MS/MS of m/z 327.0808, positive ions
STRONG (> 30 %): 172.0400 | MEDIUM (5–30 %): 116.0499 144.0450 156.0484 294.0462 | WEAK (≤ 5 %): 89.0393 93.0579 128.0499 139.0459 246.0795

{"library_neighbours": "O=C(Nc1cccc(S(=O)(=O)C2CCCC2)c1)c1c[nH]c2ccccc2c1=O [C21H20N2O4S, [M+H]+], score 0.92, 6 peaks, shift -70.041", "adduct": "[M+H]+", "formula": "C17H14N2O3S", "fragments": "294.0462 C16H10N2O2S+, 172.0400 C10H6NO2+, 156.0484 C7H10NOS+, 144.0450 C9H6NO+, 128.0499 C9H6N+, 116.0499 C8H6N+", "smiles": "CS(=O)c1cccc(NC(=O)c2c[nH]c3ccccc3c2=O)c1", "name": "N-(3-methanesulfinylphenyl)-4-oxo-1,4-dihydroquinoline-3-carboxamide", "instrument": "Bruker timsTOF Pro 2", "collision_energy": "40 eV", "ccs": "169.0"}
